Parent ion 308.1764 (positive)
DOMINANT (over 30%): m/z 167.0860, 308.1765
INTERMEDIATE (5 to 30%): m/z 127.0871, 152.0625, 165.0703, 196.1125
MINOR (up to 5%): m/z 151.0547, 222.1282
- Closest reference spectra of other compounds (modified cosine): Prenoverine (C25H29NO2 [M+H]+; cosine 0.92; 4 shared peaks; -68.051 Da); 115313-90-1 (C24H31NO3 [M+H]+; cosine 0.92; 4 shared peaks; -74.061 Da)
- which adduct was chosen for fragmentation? [M+H]+
- Which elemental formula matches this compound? C19H21N3O
- Propose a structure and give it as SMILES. O=C1NCCN1C1CN(Cc2cccc(-c3ccccc3)c2)C1
- MS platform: Bruker timsTOF Pro 2
- Collision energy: stepped 20/40/60 eV
- CCS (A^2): 181.1
